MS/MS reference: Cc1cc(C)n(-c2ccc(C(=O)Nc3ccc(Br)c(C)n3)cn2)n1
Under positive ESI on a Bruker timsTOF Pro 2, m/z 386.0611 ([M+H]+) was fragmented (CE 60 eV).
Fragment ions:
up to 5% | 157.0639, 212.9664 [C7H6BrN2O+]
5 to 30% | 130.0662, 142.9500, 169.9606 [C6H5BrN+]
over 30% | 95.0611 [C5H7N2+], 200.0827 [C11H10N3O+]
